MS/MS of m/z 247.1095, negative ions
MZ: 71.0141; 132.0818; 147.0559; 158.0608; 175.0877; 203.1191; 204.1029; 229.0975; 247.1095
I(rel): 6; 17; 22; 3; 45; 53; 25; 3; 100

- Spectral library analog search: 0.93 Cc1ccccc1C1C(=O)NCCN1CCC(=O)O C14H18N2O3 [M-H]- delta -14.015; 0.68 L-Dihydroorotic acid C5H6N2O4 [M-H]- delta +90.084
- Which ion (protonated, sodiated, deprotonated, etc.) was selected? [M-H]-
- Molecular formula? C13H16N2O3
- Can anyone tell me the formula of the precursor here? C13H15N2O3-
- What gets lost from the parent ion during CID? CHNO (isocyanic acid) to 204.1029, CO2 (carbon dioxide) to 203.1191
- Functional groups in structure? carboxylic acid; lactam; tertiary amine; benzene ring; piperazine
- Assigned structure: O=C(O)CCN1CCNC(=O)C1c1ccccc1
- Instrument: Bruker timsTOF Pro 2
- Which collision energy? 20 eV
- Collision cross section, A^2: 162.5
